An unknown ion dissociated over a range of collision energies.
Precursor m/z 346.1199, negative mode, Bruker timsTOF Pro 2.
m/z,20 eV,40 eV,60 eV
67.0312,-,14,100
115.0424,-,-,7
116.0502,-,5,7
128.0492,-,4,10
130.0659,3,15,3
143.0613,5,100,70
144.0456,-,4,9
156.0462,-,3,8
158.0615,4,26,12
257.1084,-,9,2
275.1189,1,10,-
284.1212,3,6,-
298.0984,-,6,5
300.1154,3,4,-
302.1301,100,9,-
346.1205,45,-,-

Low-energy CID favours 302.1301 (C19H16N3O-), whereas high-energy CID favours 67.0312 (C3H3N2-).
{"adduct": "[M-H]-", "formula": "C20H17N3O3", "smiles": "O=C(O)C1Cc2ccccc2CN1C(=O)c1cccc(-n2cccn2)c1"}
